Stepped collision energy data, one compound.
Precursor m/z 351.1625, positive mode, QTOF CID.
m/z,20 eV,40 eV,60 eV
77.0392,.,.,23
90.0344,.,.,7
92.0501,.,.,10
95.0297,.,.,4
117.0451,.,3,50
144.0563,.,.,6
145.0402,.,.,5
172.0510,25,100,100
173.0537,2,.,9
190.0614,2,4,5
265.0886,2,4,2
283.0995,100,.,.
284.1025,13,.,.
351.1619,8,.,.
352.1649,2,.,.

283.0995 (C15H12FN4O+) rules the low-energy spectrum, and 172.0510 (C9H6N3O+) rules the high-energy one.
adduct: [M+H]+
fragments: 283.0995 C15H12FN4O+, 172.0510 C9H6N3O+
formula: C20H19FN4O
smiles: O=C(c1ncn(-c2ccccc2)n1)N(c1cccc(F)c1)C1CCCC1
